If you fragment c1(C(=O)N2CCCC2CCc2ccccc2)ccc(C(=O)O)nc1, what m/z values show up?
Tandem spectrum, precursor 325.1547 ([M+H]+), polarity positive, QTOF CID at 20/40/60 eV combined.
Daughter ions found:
# big peaks, > 30 %
182.0629 196.0767 279.1502 307.1451 325.1550
# mid-size peaks, 5–30 %
154.0667 183.0695 184.0781
CCS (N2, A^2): 173.4
